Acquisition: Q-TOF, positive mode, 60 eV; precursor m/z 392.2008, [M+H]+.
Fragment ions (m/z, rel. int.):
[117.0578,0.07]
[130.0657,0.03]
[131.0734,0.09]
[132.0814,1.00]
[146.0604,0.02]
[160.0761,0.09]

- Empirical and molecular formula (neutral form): C20H29N3O3S
- Compound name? N-cyclopentyl-1-(1-methyl-2,3-dihydro-1H-indole-6-carbonyl)piperidine-3-sulfonamide
- Molecular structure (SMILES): CN1CCc2ccc(C(=O)N3CCCC(S(=O)(=O)NC4CCCC4)C3)cc21
